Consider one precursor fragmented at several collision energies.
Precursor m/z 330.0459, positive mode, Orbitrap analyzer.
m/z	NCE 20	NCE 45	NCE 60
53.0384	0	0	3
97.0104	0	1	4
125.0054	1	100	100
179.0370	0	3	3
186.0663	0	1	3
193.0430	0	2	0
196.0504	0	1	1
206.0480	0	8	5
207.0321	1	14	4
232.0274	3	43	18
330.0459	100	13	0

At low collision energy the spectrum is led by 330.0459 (C16H13ClN3OS+); at high energy, 125.0054 (C6H5OS+) takes over.
Question: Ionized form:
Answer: [M+H]+
Question: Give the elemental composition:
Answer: C16H12ClN3OS
Question: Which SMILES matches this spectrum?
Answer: Cc1ccc(C(=O)Nc2cnc(-c3cccc(Cl)c3)nc2)s1
